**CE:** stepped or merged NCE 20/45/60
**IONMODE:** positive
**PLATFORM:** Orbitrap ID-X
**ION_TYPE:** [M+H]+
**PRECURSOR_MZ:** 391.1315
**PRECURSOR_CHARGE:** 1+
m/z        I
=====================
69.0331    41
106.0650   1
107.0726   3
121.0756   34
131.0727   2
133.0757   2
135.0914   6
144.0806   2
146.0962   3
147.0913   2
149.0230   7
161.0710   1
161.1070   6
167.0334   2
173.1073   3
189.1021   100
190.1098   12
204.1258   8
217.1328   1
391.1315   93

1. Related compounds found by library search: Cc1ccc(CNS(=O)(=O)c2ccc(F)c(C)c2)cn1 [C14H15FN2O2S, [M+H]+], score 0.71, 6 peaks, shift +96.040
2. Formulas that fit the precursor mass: C18H24ClFO6 (-0.8 ppm), C16H20F2N2O7 (+0.9 ppm), C19H22N2O5S (-1.8 ppm), C25H17F3O (+2.8 ppm), C15H15F5N6O (+3.8 ppm); 77 CHNOPSFCl formulas within 5 ppm
3. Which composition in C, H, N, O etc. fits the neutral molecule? C19H22N2O5S
4. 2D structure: c1(C)cc(NS(=O)(=O)c2ccc(OC)c(OC)c2)ccc1N1CCCC1=O
